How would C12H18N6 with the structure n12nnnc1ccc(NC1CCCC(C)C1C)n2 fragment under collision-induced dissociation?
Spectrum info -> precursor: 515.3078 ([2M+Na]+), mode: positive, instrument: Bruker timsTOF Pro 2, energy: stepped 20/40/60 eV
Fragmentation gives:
102.018   3%; 186.126   7%; 269.148   100% = C12H18N6Na+
Ion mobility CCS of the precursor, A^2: 260.1
